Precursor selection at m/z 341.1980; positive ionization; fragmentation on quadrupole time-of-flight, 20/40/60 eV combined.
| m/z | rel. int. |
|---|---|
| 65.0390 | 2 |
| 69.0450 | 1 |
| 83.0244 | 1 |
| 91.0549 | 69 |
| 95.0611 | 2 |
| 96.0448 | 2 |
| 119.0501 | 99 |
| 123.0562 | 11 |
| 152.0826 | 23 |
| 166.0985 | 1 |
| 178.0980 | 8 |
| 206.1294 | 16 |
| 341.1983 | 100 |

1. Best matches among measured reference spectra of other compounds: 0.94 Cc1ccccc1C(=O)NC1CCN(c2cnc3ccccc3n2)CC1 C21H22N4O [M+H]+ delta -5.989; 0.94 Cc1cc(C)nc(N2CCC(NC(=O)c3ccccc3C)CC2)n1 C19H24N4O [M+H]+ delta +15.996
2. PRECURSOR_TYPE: [M+H]+
3. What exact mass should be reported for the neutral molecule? 340.1899
4. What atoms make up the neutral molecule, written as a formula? C19H24N4O2
5. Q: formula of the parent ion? C19H25N4O2+
6. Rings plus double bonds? 10
7. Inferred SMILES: COc1cc(C)nc(N2CCC(NC(=O)c3ccccc3C)CC2)n1
